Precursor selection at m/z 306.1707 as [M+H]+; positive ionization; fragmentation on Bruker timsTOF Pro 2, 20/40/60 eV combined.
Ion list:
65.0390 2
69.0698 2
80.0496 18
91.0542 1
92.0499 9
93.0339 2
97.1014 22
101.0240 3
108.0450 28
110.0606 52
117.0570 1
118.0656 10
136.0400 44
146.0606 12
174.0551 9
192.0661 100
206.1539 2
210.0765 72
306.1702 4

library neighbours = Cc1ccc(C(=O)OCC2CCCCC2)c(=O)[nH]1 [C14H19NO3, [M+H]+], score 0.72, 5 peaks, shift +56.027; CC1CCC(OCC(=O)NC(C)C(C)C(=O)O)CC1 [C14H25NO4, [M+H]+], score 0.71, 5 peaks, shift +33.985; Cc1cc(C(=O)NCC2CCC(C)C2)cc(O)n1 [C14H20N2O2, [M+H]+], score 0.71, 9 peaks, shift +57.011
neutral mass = 305.1627
candidate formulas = C17H23NO4 (+2.3 ppm), C8H22F3N7S (+8.1 ppm), C12H21F2N5O2 (-9.5 ppm); 18 CHNOPSFCl formulas within 10 ppm
formula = C17H23NO4
smiles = CC(C(=O)O)C(=O)Nc1ccccc1OCC1CCCCC1
